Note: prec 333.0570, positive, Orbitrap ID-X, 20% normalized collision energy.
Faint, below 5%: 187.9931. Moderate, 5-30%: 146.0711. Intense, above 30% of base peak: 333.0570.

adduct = [M+H]+
candidate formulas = C15H13ClN4OS (-0.4 ppm), C11H11F2N4O4P (+3.4 ppm), C12H20Cl2FO3P (-4.2 ppm); 50 CHNOPSFCl formulas within 5 ppm
formula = C15H13ClN4OS
precursor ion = C15H14ClN4OS+
fragments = 146.0711 C8H8N3+
smiles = O=C(NCCn1ccc(-c2ccncc2)n1)c1ccc(Cl)s1
